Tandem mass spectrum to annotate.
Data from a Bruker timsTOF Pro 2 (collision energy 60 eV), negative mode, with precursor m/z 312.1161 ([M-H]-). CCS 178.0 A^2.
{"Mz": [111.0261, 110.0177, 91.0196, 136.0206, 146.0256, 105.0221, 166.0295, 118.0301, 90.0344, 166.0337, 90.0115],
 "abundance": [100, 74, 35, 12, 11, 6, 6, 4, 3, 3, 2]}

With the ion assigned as [M-H]-, the free molecule has mass 312.1161 + 1.0073 = 313.1234.
Formula: C17H16FN3O2, +2.3 ppm, RDBE 11 (one of 34 candidates at 10 ppm).
Working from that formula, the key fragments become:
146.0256 C8H4NO2-, loss of C9H11FN2
136.0206 C7H3FNO-, loss of C10H12N2O
118.0301 C7H4NO-, loss of C10H11FN2O
111.0261 C6H4FO-, loss of C11H11N3O
105.0221 C6H3NO-, loss of C11H12FN2O
Everything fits Cc1cccn2cc(CCNC(=O)c3ccc(O)cc3F)nc12, a C17H16FN3O2 molecule.
